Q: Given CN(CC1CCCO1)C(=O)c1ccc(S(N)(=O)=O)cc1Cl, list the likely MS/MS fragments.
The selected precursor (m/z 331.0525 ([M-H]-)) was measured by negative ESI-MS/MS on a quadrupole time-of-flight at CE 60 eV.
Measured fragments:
(77.9647, 65)
(79.9805, 7)
(88.0181, 22)
(89.0262, 100)
(90.0336, 45)
(92.0498, 5)
(93.0337, 6)
(104.0491, 6)
(117.0219, 10)
(118.0299, 15)
(145.0382, 10)
(146.0252, 27)
(147.0700, 4)
(148.0579, 4)
(152.9890, 4)
(159.0563, 5)
(171.0535, 4)
(182.0492, 4)
(188.9656, 24)
(231.0014, 5)
